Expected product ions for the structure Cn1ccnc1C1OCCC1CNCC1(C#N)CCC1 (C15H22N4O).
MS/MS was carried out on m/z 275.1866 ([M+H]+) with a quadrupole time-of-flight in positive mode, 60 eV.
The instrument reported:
strong (>30%): 123.0919 [C7H11N2+] 122.0841 [C7H10N2+] 121.0763 [C7H9N2+] 107.0605 [C6H7N2+]
medium (5-30%): 153.1028 [C8H13N2O+] 135.0916 [C8H11N2+] 133.0766 [C8H9N2+] 120.0685 [C7H8N2+] 119.0609 [C7H7N2+] 96.0684 [C5H8N2+] 95.0618 [C5H7N2+] 94.0654 [C6H8N+] 83.0606 [C4H7N2+] 81.0451 [C4H5N2+] 67.0547 [C5H7+] 65.0389 [C5H5+]
